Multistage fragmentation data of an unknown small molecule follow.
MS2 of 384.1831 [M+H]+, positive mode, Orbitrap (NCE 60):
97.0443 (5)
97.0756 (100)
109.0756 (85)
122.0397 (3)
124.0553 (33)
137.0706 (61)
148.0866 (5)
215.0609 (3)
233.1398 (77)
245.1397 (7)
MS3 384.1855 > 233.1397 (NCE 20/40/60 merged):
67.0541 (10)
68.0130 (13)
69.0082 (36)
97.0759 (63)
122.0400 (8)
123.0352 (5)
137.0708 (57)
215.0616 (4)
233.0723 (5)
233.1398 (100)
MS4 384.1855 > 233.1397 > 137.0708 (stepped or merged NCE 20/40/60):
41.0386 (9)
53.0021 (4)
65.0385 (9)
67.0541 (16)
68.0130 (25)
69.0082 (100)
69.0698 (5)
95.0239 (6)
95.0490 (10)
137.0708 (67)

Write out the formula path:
C20H23FN5O2+ -(C8H6FNO)-> C12H17N4O+ -(C5H8N2)-> C7H9N2O+
Identify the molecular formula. C20H22FN5O2
Enter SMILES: CCCc1cc(=O)n(CC(=O)Nc2cccc(F)c2)c(-n2nc(C)cc2C)n1
